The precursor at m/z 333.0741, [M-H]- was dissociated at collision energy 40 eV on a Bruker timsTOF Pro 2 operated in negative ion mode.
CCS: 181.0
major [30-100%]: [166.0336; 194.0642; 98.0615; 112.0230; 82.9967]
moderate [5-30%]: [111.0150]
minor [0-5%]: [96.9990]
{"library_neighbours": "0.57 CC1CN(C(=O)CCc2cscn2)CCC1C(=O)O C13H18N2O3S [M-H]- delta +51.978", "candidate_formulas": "C16H18N2O2S2 (+1.2 ppm), C11H19ClN6S2 (+3.8 ppm), C10H21Cl2FN4OS (+5.0 ppm), C16H12F6O (+6.4 ppm), C7H17Cl2FN8O2 (-6.5 ppm); 96 CHNOPSFCl formulas within 10 ppm", "formula": "C16H18N2O2S2", "groups": "amide; thiophene", "smiles": "O=C(NCc1ccsc1)C1(C(=O)NCc2ccsc2)CCC1"}
